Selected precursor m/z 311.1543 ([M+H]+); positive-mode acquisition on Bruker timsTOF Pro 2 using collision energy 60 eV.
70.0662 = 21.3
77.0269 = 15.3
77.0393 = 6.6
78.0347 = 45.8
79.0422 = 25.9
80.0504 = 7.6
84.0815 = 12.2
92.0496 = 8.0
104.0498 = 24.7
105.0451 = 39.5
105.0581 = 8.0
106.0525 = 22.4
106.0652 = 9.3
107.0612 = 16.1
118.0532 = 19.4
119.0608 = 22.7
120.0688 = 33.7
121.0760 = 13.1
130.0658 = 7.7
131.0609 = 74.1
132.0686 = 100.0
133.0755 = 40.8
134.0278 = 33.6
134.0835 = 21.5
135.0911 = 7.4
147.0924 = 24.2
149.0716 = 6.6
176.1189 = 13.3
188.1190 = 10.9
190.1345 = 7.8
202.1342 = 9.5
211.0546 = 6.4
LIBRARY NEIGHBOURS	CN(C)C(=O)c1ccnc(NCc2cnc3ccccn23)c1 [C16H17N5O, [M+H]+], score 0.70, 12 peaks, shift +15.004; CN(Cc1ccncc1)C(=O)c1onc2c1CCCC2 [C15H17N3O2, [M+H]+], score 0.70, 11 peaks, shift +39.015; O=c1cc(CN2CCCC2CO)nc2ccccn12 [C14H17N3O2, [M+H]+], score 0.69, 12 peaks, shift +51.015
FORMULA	C14H22N4O2S
FRAGMENTS	132.0686 C8H8N2+; 131.0609 C8H7N2+; 120.0688 C7H8N2+; 105.0451 C6H5N2+; 78.0347 C5H4N+
SMILES	CN(C)C1CN(c2cc(S(=O)(=O)N3CCCC3)ccn2)C1
